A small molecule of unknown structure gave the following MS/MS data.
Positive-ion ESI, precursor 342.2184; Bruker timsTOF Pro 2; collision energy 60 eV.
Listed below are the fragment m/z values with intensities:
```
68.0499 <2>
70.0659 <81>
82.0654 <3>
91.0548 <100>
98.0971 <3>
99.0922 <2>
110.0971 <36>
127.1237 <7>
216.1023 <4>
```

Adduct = [M+H]+
Precursor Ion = C20H28N3O2+
Fragments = 110.0971 C7H12N+, 91.0548 C7H7+, 70.0659 C4H8N+
Formula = C20H27N3O2
Smiles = O=C(C1CCCN1C(=O)Cc1ccccc1)N1CCC2(CCCN2)C1
